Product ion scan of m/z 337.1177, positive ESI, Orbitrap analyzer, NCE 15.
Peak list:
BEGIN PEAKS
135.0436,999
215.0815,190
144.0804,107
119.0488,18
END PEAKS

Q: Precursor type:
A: [M+H]+
Q: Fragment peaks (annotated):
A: 215.0815 C12H11N2O2+; 144.0804 C10H10N+; 135.0436 C8H7O2+
Q: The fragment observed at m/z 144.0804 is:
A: C10H10N+
Q: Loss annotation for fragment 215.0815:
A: C7H6O2
Q: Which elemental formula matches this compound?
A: C19H16N2O4
Q: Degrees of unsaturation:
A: 13
Q: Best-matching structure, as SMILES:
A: Cc1ccc(-c2cc(C(=O)NCc3ccc4c(c3)OCO4)no2)cc1
